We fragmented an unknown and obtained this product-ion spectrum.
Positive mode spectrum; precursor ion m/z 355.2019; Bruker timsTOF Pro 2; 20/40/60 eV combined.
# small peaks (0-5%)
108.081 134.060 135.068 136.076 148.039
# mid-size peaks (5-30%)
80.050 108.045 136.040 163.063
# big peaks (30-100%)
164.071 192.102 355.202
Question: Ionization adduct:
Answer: [M+H]+
Question: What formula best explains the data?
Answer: C21H26N2O3
Question: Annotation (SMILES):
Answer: CCN(CC)c1ccc(C(=O)N2CCOC(c3ccccc3)C2)c(O)c1
